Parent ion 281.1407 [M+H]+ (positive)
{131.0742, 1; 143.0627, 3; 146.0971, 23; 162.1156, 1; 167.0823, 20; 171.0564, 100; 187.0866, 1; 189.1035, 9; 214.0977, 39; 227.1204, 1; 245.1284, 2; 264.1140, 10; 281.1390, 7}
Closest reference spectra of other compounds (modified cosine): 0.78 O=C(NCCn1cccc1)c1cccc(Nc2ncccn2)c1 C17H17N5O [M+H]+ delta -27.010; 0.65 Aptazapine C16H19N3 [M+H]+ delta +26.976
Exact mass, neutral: 280.1324
Formulas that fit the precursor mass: C16H16N4O (+3.6 ppm), C12H21FO6 (+4.3 ppm), C11H22FN2O3P (-6.4 ppm), C12H22ClFN2O2 (-7.0 ppm), C9H13FN10 (+9.1 ppm); 21 CHNOPSFCl formulas within 10 ppm
Chemical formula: C16H16N4O
Groups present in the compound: amide, benzene ring, pyrazole
Top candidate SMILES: O=C(NCCn1cccc1)c1cccc(-n2cccn2)c1
Instrument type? Bruker timsTOF Pro 2
Which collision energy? 20 eV
CCS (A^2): 163.7
